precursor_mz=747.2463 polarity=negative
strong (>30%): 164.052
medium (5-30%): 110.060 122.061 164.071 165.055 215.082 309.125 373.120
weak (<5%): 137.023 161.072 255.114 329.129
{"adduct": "[2M-H]-", "formula": "C19H19FN2O5", "rdbe": "11", "smiles": "Cc1oc(CNC(=O)CCN2C(=O)CCc3cc(F)ccc32)cc1C(=O)O", "instrument": "Bruker timsTOF Pro 2", "collision_energy": "60 eV", "ccs": "273.3"}
